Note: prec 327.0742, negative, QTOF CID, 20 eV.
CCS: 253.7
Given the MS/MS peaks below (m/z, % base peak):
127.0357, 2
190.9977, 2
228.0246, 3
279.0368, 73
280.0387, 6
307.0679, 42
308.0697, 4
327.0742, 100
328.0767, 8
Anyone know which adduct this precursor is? [M-H]-. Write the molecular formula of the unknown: C13H14F2N4O2S. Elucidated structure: Cc1cc(S(=O)(=O)Nc2nc3n(n2)CCCC3)c(F)cc1F.
